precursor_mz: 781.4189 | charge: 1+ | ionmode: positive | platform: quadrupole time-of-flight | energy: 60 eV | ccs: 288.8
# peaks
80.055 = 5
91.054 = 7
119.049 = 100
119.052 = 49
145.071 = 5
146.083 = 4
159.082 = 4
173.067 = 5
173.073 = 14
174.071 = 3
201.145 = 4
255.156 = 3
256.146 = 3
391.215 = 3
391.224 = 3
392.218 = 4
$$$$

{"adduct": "[2M+H]+", "neutral_mass": "390.2056", "formula": "C23H26N4O2", "groups": "amide, aniline nitrogen, nitrile, benzene ring, piperidine", "smiles": "c1(N(C)C)cc(C#N)cc(C(=O)N2CCC(NC(=O)c3cccc(C)c3)CC2)c1"}
